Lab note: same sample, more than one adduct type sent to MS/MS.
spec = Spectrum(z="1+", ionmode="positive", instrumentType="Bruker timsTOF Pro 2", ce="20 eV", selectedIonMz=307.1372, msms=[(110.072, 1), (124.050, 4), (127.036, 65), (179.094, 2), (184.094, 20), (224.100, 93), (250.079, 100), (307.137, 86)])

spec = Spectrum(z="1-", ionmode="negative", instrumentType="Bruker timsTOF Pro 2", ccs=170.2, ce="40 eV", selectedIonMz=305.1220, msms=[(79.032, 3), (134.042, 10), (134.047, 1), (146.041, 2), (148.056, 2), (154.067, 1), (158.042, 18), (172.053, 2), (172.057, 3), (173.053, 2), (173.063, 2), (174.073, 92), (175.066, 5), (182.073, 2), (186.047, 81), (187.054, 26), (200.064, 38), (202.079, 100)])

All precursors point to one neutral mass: 306.1299 from 307.1372 as [M+H]+, 306.1293 from 305.1220 as [M-H]-.
Q: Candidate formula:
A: C15H16F2N4O
Q: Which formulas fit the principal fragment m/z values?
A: from the [M-H]- precursor, 202.079 C11H9FN3-, 186.047 C10H5FN3-, 175.066 C10H8FN2-, 174.073 C11H9FN-, 172.057 C11H7FN-
Q: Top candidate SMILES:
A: Cc1cnn(Cc2cc(F)ccc2F)c1NC(=O)NC1CC1
